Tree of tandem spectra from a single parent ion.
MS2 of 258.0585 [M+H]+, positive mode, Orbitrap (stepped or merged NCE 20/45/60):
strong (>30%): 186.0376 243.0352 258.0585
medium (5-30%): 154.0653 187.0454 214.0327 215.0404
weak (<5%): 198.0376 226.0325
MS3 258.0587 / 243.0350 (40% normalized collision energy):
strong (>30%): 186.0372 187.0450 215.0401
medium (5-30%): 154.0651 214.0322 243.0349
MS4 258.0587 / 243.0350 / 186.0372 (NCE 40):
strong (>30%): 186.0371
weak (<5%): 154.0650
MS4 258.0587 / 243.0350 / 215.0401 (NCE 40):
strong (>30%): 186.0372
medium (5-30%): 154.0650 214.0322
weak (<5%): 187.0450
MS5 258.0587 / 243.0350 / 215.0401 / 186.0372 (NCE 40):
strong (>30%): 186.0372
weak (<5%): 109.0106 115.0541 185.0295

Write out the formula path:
C14H12NO2S+, minus CH3 gives C13H9NO2S+, minus CO gives C12H9NOS+, minus CHO gives C11H8NS+
- Neutral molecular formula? C14H11NO2S
- Connectivity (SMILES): c12ccccc1sc(-c1ccc(O)c(OC)c1)n2
